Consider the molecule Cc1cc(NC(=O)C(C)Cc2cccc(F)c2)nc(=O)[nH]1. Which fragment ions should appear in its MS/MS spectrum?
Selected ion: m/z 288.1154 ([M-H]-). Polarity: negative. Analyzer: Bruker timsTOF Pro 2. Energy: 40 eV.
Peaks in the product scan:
dominant, > 30 %: 81.0464, 124.0521
intermediate, 5–30 %: 205.0783, 245.1090
minor, ≤ 5 %: 178.0618
Collision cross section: 171.8
